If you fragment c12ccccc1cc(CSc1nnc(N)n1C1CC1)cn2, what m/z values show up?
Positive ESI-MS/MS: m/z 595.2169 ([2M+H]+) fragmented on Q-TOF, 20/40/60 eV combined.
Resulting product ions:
               Mass  Relative intensity               label
===========================================================
           125.0815                   8             C5H9N4+
           142.0657                  36             C10H8N+
           174.0383                  13            C10H8NS+
           298.1127                 100          C15H16N5S+
